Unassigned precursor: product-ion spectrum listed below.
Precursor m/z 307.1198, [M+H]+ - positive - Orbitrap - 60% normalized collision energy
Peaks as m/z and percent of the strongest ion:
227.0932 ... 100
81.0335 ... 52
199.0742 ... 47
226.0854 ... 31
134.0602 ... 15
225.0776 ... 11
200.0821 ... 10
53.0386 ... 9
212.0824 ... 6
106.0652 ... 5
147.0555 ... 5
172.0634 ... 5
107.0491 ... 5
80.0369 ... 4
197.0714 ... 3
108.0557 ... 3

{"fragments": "227.0932 C12H11N4O+, 225.0776 C12H9N4O+, 81.0335 C5H5O+", "formula": "C17H14N4O2", "rdbe": "13", "groups": "phenol; aniline nitrogen; benzene ring; furan; imidazole", "smiles": "Oc1ccc(-c2cnc3ccc(NCc4ccco4)nn23)cc1", "name": "IRAK inhibitor 2"}
